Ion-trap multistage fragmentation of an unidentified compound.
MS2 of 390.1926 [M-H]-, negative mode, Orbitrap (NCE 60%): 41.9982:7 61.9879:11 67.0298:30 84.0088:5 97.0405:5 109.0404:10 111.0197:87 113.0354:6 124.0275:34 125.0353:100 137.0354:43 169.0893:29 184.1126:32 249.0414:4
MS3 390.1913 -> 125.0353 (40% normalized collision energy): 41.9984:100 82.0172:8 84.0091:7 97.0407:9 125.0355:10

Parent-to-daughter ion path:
C22H24N5O2- -(C17H19N3)-> C5H5N2O2-
{"formula": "C22H25N5O2", "smiles": "C=CC(C)(C)C12CC3C(=O)NC(Cc4cnc[nH]4)C(=O)N3C1Nc1ccccc12", "name": "3,12-Dihydroroquefortine"}
